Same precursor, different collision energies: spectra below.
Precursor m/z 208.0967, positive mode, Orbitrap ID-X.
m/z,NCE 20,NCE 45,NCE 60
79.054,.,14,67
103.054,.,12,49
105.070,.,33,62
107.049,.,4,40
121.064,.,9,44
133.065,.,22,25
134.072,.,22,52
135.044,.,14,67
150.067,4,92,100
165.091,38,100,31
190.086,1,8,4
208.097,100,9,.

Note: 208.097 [C11H14NO3+] is the top peak at low CE, replaced by 150.067 [C9H10O2+] once the energy is high.
Q: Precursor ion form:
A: [M+H]+
Q: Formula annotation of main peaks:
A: 165.091 C10H13O2+, 150.067 C9H10O2+, 135.044 C8H7O2+, 134.072 C9H10O+, 133.065 C9H9O+, 121.064 C8H9O+, 107.049 C7H7O+, 105.070 C8H9+
Q: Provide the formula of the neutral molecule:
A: C11H13NO3
Q: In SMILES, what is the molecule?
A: COc1cc2c(cc1OC)C(=O)NCC2
Q: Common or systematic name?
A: Corydaldine
Q: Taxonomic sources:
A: Aristolochia littoralis, Aristolochia elegans
